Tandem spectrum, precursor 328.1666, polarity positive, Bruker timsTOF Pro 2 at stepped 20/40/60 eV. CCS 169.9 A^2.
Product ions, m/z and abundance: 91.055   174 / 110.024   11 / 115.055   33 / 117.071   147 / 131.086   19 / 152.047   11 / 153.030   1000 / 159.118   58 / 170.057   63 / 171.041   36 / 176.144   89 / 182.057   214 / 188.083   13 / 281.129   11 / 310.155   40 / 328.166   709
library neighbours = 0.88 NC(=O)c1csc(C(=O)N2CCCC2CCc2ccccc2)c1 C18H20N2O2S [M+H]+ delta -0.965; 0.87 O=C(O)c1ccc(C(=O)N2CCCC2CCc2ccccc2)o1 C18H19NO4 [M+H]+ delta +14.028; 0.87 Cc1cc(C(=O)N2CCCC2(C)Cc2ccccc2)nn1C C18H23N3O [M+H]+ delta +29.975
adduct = [M+H]+
formula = C18H21N3O3
fragments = 182.057 C7H8N3O3+; 176.144 C12H18N+; 153.030 C6H5N2O3+; 117.071 C9H9+; 91.055 C7H7+
smiles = Cn1cc(C(=O)N2CCCC2CCc2ccccc2)c(=O)[nH]c1=O
